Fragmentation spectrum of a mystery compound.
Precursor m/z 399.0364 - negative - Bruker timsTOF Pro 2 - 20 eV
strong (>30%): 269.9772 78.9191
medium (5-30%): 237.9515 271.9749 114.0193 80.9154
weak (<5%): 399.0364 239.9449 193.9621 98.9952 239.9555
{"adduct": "[M-H]-", "neutral_mass": "400.0423", "formula": "C19H17BrN2O3", "rdbe": "12", "smiles": "COC(=O)C(Cc1c[nH]c2ccccc12)NC(=O)c1ccccc1Br", "name": "methyl (2R)-2-[(2-bromophenyl)formamido]-3-(1H-indol-3-yl)propanoate"}
